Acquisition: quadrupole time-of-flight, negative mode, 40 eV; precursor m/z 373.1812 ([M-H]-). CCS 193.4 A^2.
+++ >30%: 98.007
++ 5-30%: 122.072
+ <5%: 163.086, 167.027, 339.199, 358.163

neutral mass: 374.1889
candidate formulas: C17H28ClFN4O2 (0.0 ppm), C18H26N6OS (-1.1 ppm), C12H25F3N6O4 (-1.2 ppm), C16H33F2O3PS (+7.7 ppm); 70 CHNOPSFCl formulas within 10 ppm
formula: C18H26N6OS
fragments: 122.072 C6H8N3-; 98.007 C4H4NS-
smiles: Cc1cnc(C(C)NC(=O)N2CCCCC2c2nnc3n2CCCC3)s1
